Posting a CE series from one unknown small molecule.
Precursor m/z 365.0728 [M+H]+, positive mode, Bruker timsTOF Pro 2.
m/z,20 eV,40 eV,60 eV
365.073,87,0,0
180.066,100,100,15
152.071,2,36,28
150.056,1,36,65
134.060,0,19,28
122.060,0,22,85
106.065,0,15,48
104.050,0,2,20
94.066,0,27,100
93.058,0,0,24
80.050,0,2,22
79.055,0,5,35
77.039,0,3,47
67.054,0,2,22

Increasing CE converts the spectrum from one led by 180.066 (C9H10NO3+) to one led by 94.066 (C6H8N+).
fragments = 180.066 C9H10NO3+, 152.071 C8H10NO2+, 150.056 C8H8NO2+, 134.060 C8H8NO+, 122.060 C7H8NO+, 106.065 C7H8N+, 104.050 C7H6N+, 94.066 C6H8N+
formula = C17H17ClN2O3S
smiles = O=C(c1coc(C2CCOCC2)n1)N1CCSc2ccc(Cl)cc21
